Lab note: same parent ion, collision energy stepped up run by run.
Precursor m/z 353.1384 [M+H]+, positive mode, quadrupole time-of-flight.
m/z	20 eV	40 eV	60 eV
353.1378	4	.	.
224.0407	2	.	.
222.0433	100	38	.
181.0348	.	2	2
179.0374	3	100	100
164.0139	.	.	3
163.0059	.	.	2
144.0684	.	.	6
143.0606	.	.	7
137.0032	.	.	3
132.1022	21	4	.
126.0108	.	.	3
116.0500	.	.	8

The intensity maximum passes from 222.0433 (C10H9ClN3O+) at low energy to 179.0374 (C9H8ClN2+) at high energy.
1. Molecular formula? C16H21ClN4O3
2. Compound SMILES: COCC1CN(C(=O)NCc2nc3cccc(Cl)c3n2C)CCO1
